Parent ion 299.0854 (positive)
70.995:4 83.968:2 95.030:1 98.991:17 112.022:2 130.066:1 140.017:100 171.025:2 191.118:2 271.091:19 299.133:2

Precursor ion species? [M+H-NH3]+. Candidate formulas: C8H19ClFN7OS (+0.8 ppm), C16H17N3O2S (+1.7 ppm), C14H22NO3PS (-3.6 ppm), C8H21N5O4S2 (+3.7 ppm), C15H22ClNO2S (-4.1 ppm); 48 CHNOPSFCl formulas within 10 ppm. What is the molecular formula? C16H17N3O2S. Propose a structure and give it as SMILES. Cc1nc(C(=O)N2Cc3ccccc3CC2C(N)=O)c(C)s1. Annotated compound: (3S)-2-(2,5-dimethyl-1,3-thiazole-4-carbonyl)-1,2,3,4-tetrahydroisoquinoline-3-carboxamide. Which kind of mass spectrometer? Bruker timsTOF Pro 2. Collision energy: stepped 20/40/60 eV. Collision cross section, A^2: 170.5.
